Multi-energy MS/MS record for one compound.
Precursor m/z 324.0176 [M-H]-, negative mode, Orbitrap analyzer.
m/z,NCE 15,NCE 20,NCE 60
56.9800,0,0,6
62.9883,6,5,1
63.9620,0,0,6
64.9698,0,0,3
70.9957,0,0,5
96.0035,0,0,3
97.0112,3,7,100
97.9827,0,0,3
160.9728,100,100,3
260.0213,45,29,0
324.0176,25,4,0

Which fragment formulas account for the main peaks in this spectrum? 260.0213 C10H11FNO2S2-, 97.0112 C5H5S-. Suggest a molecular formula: C11H13F2NO4S2. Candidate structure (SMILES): Cc1ccsc1S(=O)(=O)N1CCC(C(=O)O)C(F)(F)C1.
